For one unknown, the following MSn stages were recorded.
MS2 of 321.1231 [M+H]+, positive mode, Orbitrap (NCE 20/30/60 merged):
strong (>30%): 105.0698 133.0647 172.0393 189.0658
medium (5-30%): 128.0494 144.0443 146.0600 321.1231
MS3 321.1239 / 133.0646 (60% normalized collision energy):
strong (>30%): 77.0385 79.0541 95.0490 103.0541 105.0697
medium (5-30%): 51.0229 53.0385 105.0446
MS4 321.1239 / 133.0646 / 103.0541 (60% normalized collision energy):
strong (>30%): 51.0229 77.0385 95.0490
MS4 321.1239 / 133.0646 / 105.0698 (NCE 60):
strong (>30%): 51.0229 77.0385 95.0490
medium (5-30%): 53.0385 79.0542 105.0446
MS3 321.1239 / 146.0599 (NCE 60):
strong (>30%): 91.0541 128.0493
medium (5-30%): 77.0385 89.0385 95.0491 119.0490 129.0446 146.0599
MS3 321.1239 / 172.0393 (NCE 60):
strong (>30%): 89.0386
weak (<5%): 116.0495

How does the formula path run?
C19H17N2O3+, minus C10H8N2O2 gives C9H9O+, minus CH2O gives C8H7+
C19H17N2O3+, minus C10H8N2O2 gives C9H9O+, minus CO gives C8H9+
C19H17N2O3+, minus C10H9NO2 gives C9H8NO+
C19H17N2O3+, minus C9H11NO gives C10H6NO2+
{"formula": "C19H16N2O3", "smiles": "CC1Oc2ccccc2C1NC(=O)c1c[nH]c(=O)c2ccccc12"}
